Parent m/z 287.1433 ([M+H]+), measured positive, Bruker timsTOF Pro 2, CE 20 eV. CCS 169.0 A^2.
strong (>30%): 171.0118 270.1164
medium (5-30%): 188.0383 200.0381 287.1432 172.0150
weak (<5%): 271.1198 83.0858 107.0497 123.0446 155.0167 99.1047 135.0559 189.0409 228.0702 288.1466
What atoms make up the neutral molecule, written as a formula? C13H22N2O3S. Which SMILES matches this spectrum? CCC(N)(CC)CNS(=O)(=O)c1ccc(OC)cc1.
